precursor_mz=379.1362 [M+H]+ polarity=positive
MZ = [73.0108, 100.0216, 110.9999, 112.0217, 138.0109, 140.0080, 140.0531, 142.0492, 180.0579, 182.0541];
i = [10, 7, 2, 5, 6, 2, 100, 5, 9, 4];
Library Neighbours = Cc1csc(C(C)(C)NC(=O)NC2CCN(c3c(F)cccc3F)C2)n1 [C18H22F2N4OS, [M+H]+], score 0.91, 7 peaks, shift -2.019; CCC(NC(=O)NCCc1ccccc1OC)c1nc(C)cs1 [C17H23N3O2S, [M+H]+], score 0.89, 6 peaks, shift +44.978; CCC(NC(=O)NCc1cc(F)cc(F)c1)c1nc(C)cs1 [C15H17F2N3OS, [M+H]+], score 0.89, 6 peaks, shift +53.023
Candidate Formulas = C23H22O3S (-0.1 ppm), C18H23ClN4OS (+2.2 ppm), C10H18F4N6O5 (+3.8 ppm), C14H23ClN4O6 (-4.5 ppm), C19H24ClN2O2P (+6.7 ppm); 132 CHNOPSFCl formulas within 10 ppm
Formula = C18H23ClN4OS
Smiles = Cc1csc(C(C)(C)NC(=O)NC2CCN(c3ccc(Cl)cc3)C2)n1
Name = 1-[1-(4-chlorophenyl)pyrrolidin-3-yl]-3-[2-(4-methyl-1,3-thiazol-2-yl)propan-2-yl]urea
Instrument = Bruker timsTOF Pro 2
Collision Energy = 60 eV
Ccs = 192.7
